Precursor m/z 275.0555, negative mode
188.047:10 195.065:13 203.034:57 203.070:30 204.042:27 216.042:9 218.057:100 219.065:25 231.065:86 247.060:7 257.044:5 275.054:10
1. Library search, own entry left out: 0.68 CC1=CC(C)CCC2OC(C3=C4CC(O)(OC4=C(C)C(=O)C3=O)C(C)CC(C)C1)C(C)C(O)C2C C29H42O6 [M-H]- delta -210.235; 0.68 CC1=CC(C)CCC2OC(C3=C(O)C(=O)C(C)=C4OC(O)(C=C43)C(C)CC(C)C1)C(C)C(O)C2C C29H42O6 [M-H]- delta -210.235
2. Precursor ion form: [M-H]-
3. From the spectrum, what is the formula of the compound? C14H12O6
4. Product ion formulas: 231.065 C13H11O4-, 218.057 C12H10O4-, 204.042 C11H8O4-, 203.070 C12H11O3-, 203.034 C11H7O4-
5. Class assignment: Benzofurans / Benzofuranones
6. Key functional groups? lactone, ketone, phenol, alcohol, methoxy, benzene ring
7. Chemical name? Talaroflavone
8. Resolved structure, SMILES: COc1cc(O)c2c(c1)C1(OC2=O)C(C)=CC(=O)C1O
9. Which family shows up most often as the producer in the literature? Pleosporaceae
10. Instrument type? Orbitrap ID-X
11. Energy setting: 30% (normalized)
